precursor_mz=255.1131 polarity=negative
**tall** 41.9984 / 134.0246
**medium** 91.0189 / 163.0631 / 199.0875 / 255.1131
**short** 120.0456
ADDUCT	[M-H]-
FORMULA	C15H16N2O2
FRAGMENTS	199.0875 C12H11N2O-; 163.0631 C9H9NO2-; 134.0246 C7H4NO2-; 91.0189 C6H3O-; 41.9984 CNO-
DIAGNOSTIC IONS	41.9984 = cyanate
GROUPS	amide, benzene ring, pyridine
SMILES	CCC(=O)Nc1cccc(OCc2cccnc2)c1
INSTRUMENT	Orbitrap ID-X, MSn scans merged into one pseudo-MS2
COLLISION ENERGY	merged NCE 20/30/40/60
